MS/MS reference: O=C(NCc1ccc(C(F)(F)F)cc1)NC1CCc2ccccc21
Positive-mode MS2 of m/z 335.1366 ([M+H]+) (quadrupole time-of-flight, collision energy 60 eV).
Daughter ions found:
Peak m/z | rel. int. | Ion
117.070 | 100 | C9H9+
115.055 | 64 | C9H7+
159.042 | 54 | C8H6F3+
91.055 | 32 | C7H7+
109.045 | 25 | C7H6F+
139.036 | 3 | 
119.030 | 3 | C8H4F+
